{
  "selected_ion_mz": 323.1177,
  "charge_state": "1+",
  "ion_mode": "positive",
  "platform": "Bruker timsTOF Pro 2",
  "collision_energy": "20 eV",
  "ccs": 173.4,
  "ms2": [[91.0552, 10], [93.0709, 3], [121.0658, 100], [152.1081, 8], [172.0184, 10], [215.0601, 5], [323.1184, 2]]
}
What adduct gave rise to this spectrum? [M+H]+
Exact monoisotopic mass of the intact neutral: 322.1100
Give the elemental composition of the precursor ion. C14H19N4O3S+
Assigned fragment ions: 215.0601 C7H11N4O2S+, 152.1081 C9H14NO+, 121.0658 C8H9O+, 93.0709 C7H9+, 91.0552 C7H7+
What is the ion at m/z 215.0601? C7H11N4O2S+
Assign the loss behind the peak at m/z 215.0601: C7H8O
Which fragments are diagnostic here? 91.0552 = benzyl/tropylium
State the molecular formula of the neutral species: C14H18N4O3S
Anyone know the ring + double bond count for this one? 8
Functional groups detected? amide; methoxy; thioether; benzene ring
Molecular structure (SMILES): COc1ccccc1CN(C)C(=O)CSc1n[nH]c(=O)n1C
